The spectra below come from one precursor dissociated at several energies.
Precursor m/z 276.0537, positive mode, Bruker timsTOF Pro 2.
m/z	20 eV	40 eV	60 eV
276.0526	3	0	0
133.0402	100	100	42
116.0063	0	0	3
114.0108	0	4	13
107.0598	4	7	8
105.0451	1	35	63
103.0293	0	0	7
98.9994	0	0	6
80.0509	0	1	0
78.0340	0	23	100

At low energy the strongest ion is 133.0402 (C7H5N2O+), but at high energy 78.0340 (C5H4N+) outgrows it.
State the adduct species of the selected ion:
[M+H]+
Which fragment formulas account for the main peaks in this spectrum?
133.0402 C7H5N2O+, 114.0108 C5H5ClN+, 105.0451 C6H5N2+, 78.0340 C5H4N+
Which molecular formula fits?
C13H10ClN3O2
Inferred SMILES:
Cn1cc(C#N)cc1C(=O)Nc1ccc(Cl)cc1O
